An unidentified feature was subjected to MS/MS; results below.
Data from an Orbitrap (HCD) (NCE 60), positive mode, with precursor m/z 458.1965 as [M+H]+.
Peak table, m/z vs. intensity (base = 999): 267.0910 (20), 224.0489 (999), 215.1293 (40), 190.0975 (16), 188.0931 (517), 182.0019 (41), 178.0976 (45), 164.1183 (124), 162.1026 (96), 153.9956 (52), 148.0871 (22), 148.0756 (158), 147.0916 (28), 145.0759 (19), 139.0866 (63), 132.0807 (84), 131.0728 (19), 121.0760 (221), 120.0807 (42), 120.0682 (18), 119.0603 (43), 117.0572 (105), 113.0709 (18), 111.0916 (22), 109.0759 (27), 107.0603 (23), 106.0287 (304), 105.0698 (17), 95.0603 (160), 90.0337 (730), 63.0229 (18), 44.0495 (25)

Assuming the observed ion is [M+H]+, M is 458.1965 - 1.0073 = 457.1892 Da.
Within 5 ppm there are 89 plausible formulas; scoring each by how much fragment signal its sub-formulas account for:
C21H27N7O3S -0.8 ppm, 100%
C17H31F3N5O2PS +0.9 ppm, 86%
C18H25F2N7O5 +1.5 ppm, 99%
C21H24F5N5O -1.9 ppm, 99%
C20H31N3O7S +2.1 ppm, 86%
Candidates C21H27N7O3S and C18H25F2N7O5 explain the spectrum equally; C21H27N7O3S is correct (-0.8 ppm, RDBE 12).
Proposed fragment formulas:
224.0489 C9H10N3O2S+, loss of C12H18N4O
121.0760 C7H9N2+, loss of C14H19N5O3S
106.0287 C6H4NO+, loss of C15H24N6O2S
95.0603 C5H7N2+, loss of C16H21N5O3S
90.0337 C6H4N+, loss of C15H24N6O3S
Fragment-to-structure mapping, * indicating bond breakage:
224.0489 *S(=O)(=O)c1ccc2c(c1)nnn2C(C)C
95.0603 *N(*)c1ccccn1
Note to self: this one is O=S(=O)(c1ccc2c(c1)nnn2C(C)C)N(C)CC(=O)N1CCN(c2ccccn2)CC1, C21H27N7O3S.
